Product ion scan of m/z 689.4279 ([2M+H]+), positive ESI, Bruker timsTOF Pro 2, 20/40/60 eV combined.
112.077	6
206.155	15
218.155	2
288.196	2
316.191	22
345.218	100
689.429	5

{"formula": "C20H28N2O3", "precursor_ion": "C40H57N4O6+", "smiles": "CC1(C(=O)N2CCC(OCCCc3ccccc3)C2)CCC(=O)NC1"}
